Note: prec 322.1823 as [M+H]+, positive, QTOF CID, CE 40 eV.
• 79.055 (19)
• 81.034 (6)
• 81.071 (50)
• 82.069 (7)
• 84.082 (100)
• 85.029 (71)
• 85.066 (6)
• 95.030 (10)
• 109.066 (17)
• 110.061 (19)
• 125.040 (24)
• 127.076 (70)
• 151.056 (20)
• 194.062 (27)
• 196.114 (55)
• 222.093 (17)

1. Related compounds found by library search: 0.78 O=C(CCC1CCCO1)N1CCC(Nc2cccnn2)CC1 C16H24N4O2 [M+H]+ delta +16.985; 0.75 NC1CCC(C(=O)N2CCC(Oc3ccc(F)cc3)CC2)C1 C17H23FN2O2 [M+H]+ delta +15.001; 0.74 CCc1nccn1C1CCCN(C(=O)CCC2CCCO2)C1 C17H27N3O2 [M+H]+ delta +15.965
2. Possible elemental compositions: C15H25F2NO4 (-0.4 ppm), C18H24FNO3 (+3.1 ppm), C14H23N7S (+4.5 ppm), C11H21F2N7O2 (+7.9 ppm); 21 CHNOPSFCl formulas within 10 ppm
3. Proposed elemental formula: C18H24FNO3
4. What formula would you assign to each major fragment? 196.114 C11H15FNO+, 194.062 C10H9FNO2+, 151.056 C9H8FO+, 127.076 C7H11O2+, 125.040 C7H6FO+, 85.029 C4H5O2+, 84.082 C5H10N+, 81.071 C6H9+
5. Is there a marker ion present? 84.082 = tetrahydropyridinium (piperidine type)
6. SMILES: O=C(CCC1CCCO1)N1CCC(Oc2ccc(F)cc2)CC1
7. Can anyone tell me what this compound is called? 1-[4-(4-fluorophenoxy)piperidin-1-yl]-3-(oxolan-2-yl)propan-1-one
